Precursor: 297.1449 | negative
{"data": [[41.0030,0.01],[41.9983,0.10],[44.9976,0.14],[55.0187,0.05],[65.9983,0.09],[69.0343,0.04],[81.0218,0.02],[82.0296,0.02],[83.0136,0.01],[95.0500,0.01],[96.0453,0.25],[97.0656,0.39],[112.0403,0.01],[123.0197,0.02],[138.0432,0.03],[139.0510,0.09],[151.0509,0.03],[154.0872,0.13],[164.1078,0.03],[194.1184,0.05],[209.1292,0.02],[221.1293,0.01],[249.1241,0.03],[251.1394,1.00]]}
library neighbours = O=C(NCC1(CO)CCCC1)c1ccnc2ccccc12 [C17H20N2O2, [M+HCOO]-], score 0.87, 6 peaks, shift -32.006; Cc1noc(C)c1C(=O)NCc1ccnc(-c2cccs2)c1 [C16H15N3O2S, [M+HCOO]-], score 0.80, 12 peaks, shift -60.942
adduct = [M+HCOO]-
formula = C13H20N2O3
fragments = 251.1394 C13H19N2O3-; 97.0656 C6H9O-; 96.0453 C5H6NO-
smiles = Cc1noc(C)c1C(=O)NCC1(CO)CCCC1
instrument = Orbitrap ID-X, MSn scans merged into one pseudo-MS2
collision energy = merged NCE 15/20/40/60
